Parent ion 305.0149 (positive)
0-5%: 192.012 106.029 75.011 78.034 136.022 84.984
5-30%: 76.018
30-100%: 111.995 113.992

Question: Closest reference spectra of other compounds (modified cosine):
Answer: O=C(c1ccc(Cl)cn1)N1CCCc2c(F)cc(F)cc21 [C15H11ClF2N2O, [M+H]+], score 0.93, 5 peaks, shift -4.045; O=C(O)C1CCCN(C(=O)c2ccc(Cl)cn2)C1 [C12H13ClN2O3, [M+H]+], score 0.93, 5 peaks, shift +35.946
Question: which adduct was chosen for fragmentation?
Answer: [M+H-NH3]+
Question: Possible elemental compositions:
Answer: C14H12ClN3O2S (+0.9 ppm), C19H9ClFNO (-4.7 ppm), C8H12Cl2F3N5O (-9.1 ppm); 81 CHNOPSFCl formulas within 10 ppm
Question: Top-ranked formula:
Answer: C14H12ClN3O2S
Question: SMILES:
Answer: NC(=O)c1c(NC(=O)c2cc(Cl)ccn2)sc2c1CCC2
Question: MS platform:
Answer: Bruker timsTOF Pro 2
Question: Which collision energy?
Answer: 60 eV
Question: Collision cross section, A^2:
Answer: 167.0
